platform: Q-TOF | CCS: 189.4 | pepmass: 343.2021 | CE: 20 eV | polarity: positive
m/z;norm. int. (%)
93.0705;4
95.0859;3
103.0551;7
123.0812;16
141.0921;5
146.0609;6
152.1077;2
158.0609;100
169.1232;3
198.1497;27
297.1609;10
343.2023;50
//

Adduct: [M+H]+
Formula: C20H26N2O3
Smiles: CCOC1CC(NCc2ncc(-c3ccccc3)o2)C12CCOCC2
